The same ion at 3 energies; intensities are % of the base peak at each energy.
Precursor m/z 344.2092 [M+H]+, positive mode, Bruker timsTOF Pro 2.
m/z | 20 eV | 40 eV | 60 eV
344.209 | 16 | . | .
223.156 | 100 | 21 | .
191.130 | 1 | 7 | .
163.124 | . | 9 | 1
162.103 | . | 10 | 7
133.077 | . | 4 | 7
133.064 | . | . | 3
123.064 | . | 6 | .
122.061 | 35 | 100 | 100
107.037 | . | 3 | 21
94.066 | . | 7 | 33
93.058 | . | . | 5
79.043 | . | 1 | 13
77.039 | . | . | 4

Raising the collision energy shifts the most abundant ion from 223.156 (C11H19N4O+) to 122.061 (C7H8NO+).
fragments: 223.156 C11H19N4O+, 122.061 C7H8NO+, 94.066 C6H8N+, 79.043 C5H5N+
formula: C18H25N5O2
smiles: CCc1[nH]ccc1C(=O)N1CC(c2nc(COC)n[nH]2)C(C2CC2)C1
